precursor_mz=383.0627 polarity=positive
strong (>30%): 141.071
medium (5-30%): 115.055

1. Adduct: [M+H]+
2. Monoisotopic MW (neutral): 382.0543
3. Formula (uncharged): C20H15ClN2O2S
4. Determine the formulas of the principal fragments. 141.071 C11H9+
5. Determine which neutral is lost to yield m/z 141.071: C9H7ClN2O2S
6. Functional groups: benzene ring, aryl chloride
7. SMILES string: O=S(Cc1nc(-c2ccccc2Cl)no1)Cc1cccc2ccccc12
8. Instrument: Bruker timsTOF Pro 2
9. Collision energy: 20/40/60 eV combined
10. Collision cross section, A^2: 191.9
